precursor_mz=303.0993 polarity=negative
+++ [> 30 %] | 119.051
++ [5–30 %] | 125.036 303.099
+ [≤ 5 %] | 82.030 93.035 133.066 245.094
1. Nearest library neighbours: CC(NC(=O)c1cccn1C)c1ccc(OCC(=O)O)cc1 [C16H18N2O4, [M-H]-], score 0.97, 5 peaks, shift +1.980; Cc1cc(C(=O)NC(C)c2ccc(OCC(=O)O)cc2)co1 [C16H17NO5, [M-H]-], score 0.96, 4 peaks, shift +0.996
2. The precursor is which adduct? [M-H]-
3. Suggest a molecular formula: C15H16N2O5
4. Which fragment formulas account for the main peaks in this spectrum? 245.094 C13H13N2O3-, 125.036 C5H5N2O2-, 119.051 C8H7O-
5. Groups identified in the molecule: carboxylic acid; amide; benzene ring
6. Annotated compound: 2-(4-{1-[(5-methyl-1,3-oxazol-4-yl)formamido]ethyl}phenoxy)acetic acid
7. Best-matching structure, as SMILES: Cc1ocnc1C(=O)NC(C)c1ccc(OCC(=O)O)cc1
8. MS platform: Bruker timsTOF Pro 2
9. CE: stepped 20/40/60 eV
10. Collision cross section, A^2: 187.7
